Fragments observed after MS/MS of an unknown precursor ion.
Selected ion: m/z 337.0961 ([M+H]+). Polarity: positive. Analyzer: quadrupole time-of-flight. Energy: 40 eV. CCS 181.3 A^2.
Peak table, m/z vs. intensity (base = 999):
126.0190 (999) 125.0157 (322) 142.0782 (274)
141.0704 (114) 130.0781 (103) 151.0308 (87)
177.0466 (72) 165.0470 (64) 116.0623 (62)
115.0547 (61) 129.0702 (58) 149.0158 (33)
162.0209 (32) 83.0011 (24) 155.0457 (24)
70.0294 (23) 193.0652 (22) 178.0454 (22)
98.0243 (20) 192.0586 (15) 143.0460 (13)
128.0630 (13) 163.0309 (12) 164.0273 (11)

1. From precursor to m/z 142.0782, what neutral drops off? C5H8ClN2O4
2. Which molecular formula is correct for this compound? C16H17ClN2O4
3. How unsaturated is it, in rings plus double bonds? 9
4. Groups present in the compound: amide, alcohol, methoxy, benzene ring, pyrrolidine, aryl chloride
5. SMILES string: COc1cc(C(=O)N2CC(CO)C(c3ccc(Cl)cc3)C2)on1
